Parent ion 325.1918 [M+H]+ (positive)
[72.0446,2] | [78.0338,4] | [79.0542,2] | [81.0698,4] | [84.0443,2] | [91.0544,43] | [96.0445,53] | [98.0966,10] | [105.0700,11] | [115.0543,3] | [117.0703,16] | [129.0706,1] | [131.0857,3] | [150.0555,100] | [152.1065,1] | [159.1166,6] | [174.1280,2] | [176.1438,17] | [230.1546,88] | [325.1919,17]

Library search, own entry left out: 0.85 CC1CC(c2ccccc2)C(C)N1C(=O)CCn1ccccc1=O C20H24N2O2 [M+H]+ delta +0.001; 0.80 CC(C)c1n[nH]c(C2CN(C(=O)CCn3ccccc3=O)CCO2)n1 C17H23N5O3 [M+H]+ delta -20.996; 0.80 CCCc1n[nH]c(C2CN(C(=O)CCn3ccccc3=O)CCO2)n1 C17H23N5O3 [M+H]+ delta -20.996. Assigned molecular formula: C20H24N2O2. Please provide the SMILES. CC1(c2ccccc2)CCCN(C(=O)CCn2ccccc2=O)C1. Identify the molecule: 1-[3-(3-methyl-3-phenylpiperidin-1-yl)-3-oxopropyl]-1,2-dihydropyridin-2-one. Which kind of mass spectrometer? Bruker timsTOF Pro 2. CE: 20/40/60 eV combined. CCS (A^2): 173.6.
